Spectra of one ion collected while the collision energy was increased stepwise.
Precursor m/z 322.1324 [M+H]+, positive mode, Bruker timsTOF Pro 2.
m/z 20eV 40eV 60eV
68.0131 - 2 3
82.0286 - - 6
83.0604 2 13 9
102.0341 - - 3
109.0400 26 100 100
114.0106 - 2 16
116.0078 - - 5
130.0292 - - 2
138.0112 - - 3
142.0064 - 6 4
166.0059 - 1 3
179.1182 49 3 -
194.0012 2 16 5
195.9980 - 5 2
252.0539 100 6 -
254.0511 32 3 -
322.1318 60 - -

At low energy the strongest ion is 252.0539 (C11H11ClN3O2+), but at high energy 109.0400 (C5H5N2O+) outgrows it.
FRAGMENTS	252.0539 C11H11ClN3O2+, 179.1182 C10H15N2O+, 114.0106 C5H5ClN+, 109.0400 C5H5N2O+, 83.0604 C4H7N2+
FORMULA	C16H20ClN3O2
SMILES	CCC(CC)n1ncc(C(=O)Nc2c(O)cccc2Cl)c1C
